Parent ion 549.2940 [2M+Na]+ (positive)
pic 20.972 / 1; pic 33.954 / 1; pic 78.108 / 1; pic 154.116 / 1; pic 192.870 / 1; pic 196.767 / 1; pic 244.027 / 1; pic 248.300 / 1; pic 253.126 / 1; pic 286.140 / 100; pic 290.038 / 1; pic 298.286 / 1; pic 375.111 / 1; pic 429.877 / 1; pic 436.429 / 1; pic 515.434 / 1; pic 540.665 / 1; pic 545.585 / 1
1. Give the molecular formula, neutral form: C15H21NO3
2. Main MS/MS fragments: 286.140 C15H21NNaO3+
3. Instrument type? Bruker timsTOF Pro 2
4. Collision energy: 20/40/60 eV combined
5. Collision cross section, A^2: 286.9
